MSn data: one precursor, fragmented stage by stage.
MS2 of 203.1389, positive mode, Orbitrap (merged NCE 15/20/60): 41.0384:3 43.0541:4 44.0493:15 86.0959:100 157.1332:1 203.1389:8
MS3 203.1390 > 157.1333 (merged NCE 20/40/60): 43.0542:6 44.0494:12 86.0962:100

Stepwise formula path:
C9H19N2O3+ -(CH2O2)-> C8H17N2O+
ADDUCT: [M+H]+
FORMULA: C9H18N2O3
CLASS: Organic acids and derivatives > Carboxylic acids and derivatives
NAME: L-Leucyl-L-alanine
SMILES: CC(C)CC(N)C(=O)NC(C)C(=O)O
